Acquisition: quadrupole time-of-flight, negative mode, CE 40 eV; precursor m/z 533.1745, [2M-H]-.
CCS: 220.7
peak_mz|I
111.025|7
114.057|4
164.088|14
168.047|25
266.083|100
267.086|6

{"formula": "C13H14FNO4", "smiles": "C1(C(=O)O)CCN(C(=O)COc2cccc(F)c2)C1"}
